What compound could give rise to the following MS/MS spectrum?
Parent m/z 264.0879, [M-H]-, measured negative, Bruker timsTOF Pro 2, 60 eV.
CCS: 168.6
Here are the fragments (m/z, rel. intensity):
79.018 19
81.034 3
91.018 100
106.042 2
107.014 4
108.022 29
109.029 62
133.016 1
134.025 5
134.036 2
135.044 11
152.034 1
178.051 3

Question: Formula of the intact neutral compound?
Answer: C13H15NO5
Question: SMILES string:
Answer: O=C(O)CCCNC(=O)c1cccc2c1OCCO2
